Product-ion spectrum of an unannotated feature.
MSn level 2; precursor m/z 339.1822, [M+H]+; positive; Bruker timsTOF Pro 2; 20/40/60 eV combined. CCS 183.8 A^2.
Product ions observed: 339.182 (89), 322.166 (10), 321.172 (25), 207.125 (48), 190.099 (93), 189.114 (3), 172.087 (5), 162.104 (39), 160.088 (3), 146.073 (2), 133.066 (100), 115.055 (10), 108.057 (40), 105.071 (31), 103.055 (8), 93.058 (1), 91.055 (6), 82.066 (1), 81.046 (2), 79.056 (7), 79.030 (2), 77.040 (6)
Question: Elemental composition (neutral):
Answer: C19H22N4O2
Question: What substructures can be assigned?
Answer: amide; alcohol; aniline nitrogen; benzene ring; piperidine
Question: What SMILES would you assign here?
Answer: O=C(NC1c2ccccc2CC1O)C1CCN(c2cnccn2)CC1
